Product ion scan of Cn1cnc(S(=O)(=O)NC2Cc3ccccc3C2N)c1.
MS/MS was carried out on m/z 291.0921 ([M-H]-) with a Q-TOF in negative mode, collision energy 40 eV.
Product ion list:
strong (>30%): 77.9664 [NO2S-] 160.0189 [C4H6N3O2S-]
medium (5-30%): 81.0467 [C4H5N2-]
weak (<5%): 291.0885
Collision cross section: 164.3
